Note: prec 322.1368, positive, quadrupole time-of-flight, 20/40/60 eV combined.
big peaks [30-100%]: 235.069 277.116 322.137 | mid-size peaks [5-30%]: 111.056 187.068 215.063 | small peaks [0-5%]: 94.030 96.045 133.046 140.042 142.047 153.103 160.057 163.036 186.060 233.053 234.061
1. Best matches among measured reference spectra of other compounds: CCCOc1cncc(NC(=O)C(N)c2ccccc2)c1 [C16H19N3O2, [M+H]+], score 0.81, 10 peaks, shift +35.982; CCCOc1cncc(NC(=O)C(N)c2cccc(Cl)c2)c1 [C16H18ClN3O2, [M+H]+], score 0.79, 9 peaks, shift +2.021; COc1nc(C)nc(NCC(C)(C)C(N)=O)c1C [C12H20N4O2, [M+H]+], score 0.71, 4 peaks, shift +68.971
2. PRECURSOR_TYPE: [M+H]+
3. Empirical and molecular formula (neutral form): C16H17F2N3O2
4. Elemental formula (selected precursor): C16H18F2N3O2+
5. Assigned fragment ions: 277.116 C15H15F2N2O+, 235.069 C12H9F2N2O+, 187.068 C8H9F2N2O+
6. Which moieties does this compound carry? amide, primary amine, benzene ring, pyridine, aryl fluoride
7. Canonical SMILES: CCCOc1cncc(NC(=O)C(N)c2ccc(F)cc2F)c1
